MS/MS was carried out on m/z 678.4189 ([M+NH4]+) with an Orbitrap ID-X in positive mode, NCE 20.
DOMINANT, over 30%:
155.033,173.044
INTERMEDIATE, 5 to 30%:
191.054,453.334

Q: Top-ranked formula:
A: C37H56O10
Q: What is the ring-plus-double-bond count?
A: 10
Q: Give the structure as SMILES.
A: COC(=O)C1OC(OC2CCC3(C)C(CCC4(C)C3CC=C3C5CC(C)(C)CCC5(C(=O)O)CCC34C)C2(C)C=O)C(O)C(O)C1O
Q: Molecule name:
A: gypsogenin-3-O-glucuronide
Q: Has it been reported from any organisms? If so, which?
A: Silene vulgaris
